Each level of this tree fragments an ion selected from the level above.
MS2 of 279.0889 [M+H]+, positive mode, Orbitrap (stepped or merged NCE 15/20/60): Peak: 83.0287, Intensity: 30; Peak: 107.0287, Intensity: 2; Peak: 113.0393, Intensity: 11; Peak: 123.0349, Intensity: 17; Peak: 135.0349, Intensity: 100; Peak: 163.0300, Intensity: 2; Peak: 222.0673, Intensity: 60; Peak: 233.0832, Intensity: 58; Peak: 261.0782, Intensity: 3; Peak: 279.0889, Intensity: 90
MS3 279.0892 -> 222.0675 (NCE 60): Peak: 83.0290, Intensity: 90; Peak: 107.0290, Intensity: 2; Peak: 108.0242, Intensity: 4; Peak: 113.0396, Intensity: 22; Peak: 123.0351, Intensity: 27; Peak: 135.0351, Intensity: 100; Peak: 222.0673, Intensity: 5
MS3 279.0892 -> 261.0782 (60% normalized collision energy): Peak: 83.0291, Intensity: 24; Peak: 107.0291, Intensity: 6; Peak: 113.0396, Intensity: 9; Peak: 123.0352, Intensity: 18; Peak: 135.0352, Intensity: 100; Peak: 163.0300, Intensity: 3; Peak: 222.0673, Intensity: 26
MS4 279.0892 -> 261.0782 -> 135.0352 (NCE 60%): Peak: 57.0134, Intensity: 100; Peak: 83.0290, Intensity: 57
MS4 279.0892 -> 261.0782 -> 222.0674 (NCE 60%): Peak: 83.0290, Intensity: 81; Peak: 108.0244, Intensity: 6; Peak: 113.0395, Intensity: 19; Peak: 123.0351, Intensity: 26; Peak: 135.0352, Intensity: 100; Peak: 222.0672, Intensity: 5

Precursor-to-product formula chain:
C12H12FN4O3+ -(H2O)-> C12H10FN4O2+ -(C2HN)-> C10H9FN3O2+
FORMULA: C12H11FN4O3
SMILES: Cc1nc(C(=O)NCC(=O)O)nn1-c1ccc(F)cc1
